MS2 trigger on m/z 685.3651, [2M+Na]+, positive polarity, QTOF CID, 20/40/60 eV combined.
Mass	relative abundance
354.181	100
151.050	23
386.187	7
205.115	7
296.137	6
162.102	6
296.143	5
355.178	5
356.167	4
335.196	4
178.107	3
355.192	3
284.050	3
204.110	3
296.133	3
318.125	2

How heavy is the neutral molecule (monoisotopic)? 331.1896. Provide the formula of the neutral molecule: C18H25N3O3. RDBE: 8. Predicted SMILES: Cc1cccc(OCCNC(=O)N2CCCC3C(=O)N(C)CC32)c1. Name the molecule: (4aR,7aS)-6-methyl-N-[2-(3-methylphenoxy)ethyl]-5-oxo-octahydro-1H-pyrrolo[3,4-b]pyridine-1-carboxamide.
